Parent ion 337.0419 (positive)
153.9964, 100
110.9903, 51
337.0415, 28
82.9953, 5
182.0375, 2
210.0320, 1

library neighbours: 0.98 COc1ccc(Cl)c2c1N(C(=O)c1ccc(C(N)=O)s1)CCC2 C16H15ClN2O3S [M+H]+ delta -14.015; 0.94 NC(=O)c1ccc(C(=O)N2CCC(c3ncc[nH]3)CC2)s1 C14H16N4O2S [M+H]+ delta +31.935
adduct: [M+H]+
neutral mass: 336.0335
formula: C15H13ClN2O3S
smiles: CC1CN(C(=O)c2ccc(C(N)=O)s2)c2cccc(Cl)c2O1
instrument: Bruker timsTOF Pro 2
collision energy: 20/40/60 eV combined
ccs: 175.7
